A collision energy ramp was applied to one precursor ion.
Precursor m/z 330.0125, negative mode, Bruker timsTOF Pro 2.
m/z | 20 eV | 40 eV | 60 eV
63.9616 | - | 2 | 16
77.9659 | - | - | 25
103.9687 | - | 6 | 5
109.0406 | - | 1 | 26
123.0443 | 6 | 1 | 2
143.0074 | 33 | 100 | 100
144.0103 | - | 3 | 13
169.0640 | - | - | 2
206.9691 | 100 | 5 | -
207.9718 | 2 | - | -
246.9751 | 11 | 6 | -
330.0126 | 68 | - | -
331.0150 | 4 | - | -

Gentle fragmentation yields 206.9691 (C7H5ClFO2S-) as the main ion, while stronger fragmentation makes 143.0074 (C7H5ClF-) the main ion.
So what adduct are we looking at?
[M-H]-
Write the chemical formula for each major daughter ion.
206.9691 C7H5ClFO2S-, 143.0074 C7H5ClF-, 109.0406 C5H5N2O-, 77.9659 NO2S-, 63.9616 O2S-
Empirical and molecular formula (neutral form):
C12H11ClFN3O3S
Identify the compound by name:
1-(3-chloro-4-fluorophenyl)-N-(5-cyclopropyl-1,2,4-oxadiazol-3-yl)methanesulfonamide
Annotation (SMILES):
O=S(=O)(Cc1ccc(F)c(Cl)c1)Nc1noc(C2CC2)n1
